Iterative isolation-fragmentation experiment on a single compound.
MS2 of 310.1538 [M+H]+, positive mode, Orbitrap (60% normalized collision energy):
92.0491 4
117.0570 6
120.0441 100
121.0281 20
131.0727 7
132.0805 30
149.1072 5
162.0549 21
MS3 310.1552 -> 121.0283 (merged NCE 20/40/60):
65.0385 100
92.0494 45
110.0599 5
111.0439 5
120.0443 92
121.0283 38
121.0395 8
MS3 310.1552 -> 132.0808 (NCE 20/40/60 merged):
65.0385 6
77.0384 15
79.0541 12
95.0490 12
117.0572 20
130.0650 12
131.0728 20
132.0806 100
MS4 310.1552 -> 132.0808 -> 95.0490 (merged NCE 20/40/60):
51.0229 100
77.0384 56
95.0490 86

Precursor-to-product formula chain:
C18H20N3O2+ -(C9H10N2O2)-> C9H10N+
Which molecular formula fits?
C18H19N3O2
Which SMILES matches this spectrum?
CC(=O)Nc1ccc(C(=O)NCc2ccc(C3CC3)nc2)cc1
